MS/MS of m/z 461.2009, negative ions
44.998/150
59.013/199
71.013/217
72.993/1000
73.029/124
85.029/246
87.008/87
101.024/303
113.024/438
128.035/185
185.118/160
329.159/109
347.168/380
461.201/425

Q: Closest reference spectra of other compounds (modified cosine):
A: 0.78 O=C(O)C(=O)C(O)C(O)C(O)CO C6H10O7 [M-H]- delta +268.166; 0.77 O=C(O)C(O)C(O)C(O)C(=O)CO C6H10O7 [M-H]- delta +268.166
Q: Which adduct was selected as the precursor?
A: [M-H]-
Q: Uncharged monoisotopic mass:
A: 462.2101
Q: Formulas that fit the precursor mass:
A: C16H34ClF2N6O3P (-1.0 ppm), C24H24F2N8 (-2.2 ppm), C21H33F2N2O5P (-2.9 ppm), C21H34O11 (-4.2 ppm), C21H25F3N8O (-4.7 ppm); 101 CHNOPSFCl formulas within 5 ppm
Q: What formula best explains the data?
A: C21H34O11
Q: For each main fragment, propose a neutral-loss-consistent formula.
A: 329.159 C16H25O7-; 113.024 C5H5O3-; 87.008 C3H3O3-; 73.029 C3H5O2-; 71.013 C3H3O2-; 59.013 C2H3O2-
Q: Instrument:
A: Orbitrap ID-X
Q: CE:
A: NCE 30%
